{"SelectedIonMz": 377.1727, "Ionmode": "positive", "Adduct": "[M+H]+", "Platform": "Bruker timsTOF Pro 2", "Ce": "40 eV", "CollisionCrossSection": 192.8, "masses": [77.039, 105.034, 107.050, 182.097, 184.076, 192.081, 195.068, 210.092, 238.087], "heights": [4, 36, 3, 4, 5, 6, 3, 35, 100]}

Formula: C20H20N6O2
Tentative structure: Cc1ccc(C(=O)NCc2nnnn2C2CC2)cc1NC(=O)c1ccccc1
Compound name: 3-benzamido-N-[(1-cyclopropyl-1H-1,2,3,4-tetrazol-5-yl)methyl]-4-methylbenzamide
